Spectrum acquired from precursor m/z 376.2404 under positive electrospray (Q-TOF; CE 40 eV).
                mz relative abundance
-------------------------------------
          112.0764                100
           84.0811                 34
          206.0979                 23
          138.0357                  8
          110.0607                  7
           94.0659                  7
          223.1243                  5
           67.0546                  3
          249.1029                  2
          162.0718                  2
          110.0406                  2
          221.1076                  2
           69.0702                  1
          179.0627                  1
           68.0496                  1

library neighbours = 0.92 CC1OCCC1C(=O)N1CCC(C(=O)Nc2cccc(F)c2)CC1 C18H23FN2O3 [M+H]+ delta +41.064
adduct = [M+H]+
formula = C21H30FN3O2
diagnostic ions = 84.0811 = tetrahydropyridinium (piperidine type)
rdbe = 8
groups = amide; urea; benzene ring; piperidine; aryl fluoride
smiles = CC1CCC(CNC(=O)N2CCC(C(=O)Nc3cccc(F)c3)CC2)CC1
